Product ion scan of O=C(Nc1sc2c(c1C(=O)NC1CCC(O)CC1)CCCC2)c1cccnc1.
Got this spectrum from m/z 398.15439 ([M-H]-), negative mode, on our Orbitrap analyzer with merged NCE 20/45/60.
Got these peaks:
41.99831 : 11 [CNO-] | 122.02451 : 16 | 150.00224 : 5
151.04629 : 19 [C8H9NS-] | 178.03278 : 14 [C9H8NOS-] | 219.11365 : 31
229.04448 : 5 [C12H9N2OS-] | 239.06426 : 10 [C14H11N2S-] | 257.07537 : 27 [C14H13N2OS-]
282.06992 : 5 [C15H12N3OS-] | 362.07599 : 10 | 398.15516 : 100 [C21H24N3O3S-]
